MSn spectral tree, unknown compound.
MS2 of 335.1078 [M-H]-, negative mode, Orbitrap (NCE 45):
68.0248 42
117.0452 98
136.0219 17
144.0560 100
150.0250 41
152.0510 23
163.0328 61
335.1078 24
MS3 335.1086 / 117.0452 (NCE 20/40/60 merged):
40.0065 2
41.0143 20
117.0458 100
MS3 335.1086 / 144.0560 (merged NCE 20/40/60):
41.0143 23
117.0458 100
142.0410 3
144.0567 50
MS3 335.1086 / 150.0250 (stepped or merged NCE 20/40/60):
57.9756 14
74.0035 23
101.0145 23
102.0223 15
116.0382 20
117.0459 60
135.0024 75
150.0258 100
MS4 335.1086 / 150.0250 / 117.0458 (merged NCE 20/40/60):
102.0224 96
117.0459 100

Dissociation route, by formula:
C17H15N6S-, minus C9H9N3S gives C8H6N3-
C17H15N6S-, minus C10H9N4 gives C7H6N2S-, minus HS gives C7H5N2-
{"formula": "C17H16N6S", "smiles": "c1(CC)cc2c(NCc3ccc(-n4cncn4)cc3)ncnc2s1"}
